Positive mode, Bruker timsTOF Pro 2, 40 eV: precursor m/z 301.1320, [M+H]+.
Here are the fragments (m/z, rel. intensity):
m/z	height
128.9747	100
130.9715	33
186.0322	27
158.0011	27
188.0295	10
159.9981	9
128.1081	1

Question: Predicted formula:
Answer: C14H21ClN2O3
Question: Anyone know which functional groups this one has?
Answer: amide; tertiary amine; morpholine; furan; aryl chloride
Question: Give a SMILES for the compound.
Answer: CC1CN(CCCNC(=O)c2ccc(Cl)o2)CC(C)O1
